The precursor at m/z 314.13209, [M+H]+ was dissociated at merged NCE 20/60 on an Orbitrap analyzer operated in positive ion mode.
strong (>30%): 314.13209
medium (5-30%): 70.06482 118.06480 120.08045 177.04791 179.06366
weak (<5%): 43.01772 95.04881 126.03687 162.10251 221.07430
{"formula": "C17H19N3OS", "smiles": "CC(=O)c1c(N2CCCC2)nc(=S)n(-c2ccccc2)c1C", "name": "1-[6-methyl-1-phenyl-4-(1-pyrrolidinyl)-2-thioxo-1,2-dihydro-5-pyrimidinyl]ethanone"}
